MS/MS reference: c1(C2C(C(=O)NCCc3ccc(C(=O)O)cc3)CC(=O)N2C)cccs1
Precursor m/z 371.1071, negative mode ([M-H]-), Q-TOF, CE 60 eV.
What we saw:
(180.0476, 9) C9H10NOS- / (174.0460, 5) / (165.0245, 10) / (164.0178, 9) C8H6NOS- / (149.0087, 4) C8H5OS- / (146.0621, 62) C9H8NO- / (132.0481, 4) / (131.0385, 100) / (124.0396, 2) C6H6NO2- / (123.0275, 100) C7H7S- / (122.0199, 34) C7H6S- / (116.0517, 5) C8H6N- / (98.0245, 9) C4H4NO2- / (96.0480, 3) / (96.0448, 5) C5H6NO- / (89.0398, 12) C7H5-
